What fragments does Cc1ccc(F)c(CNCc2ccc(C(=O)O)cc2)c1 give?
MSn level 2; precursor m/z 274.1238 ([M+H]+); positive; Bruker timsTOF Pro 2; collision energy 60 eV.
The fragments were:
dominant	77.0390 [C6H5+] 103.0551 123.0614 [C8H8F+]
intermediate	95.0300 [C6H4F+] 97.0455 [C6H6F+] 101.0390 [C8H5+] 102.0469 [C8H6+] 107.0499 121.0453 [C8H6F+]
minor	75.0233 [C6H3+] 79.0549 83.0291
